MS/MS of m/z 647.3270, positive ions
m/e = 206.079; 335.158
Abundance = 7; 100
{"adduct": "[2M+Na]+", "neutral_mass": "312.1685", "formula": "C15H24N2O5", "fragments": "335.158 C15H24N2NaO5+; 206.079 C9H13NNaO3+", "smiles": "CN(CC(=O)N1CCCC(C(=O)O)C1)C(=O)CC1CCCO1", "instrument": "Bruker timsTOF Pro 2", "collision_energy": "60 eV", "ccs": "232.6"}
